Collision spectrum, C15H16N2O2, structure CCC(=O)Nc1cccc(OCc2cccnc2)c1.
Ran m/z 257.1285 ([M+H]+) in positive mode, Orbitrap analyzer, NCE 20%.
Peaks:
s above 30% of base peak: [93.057,257.129]
m 5-30%: [92.049,201.102]
w below 5%: [239.118]
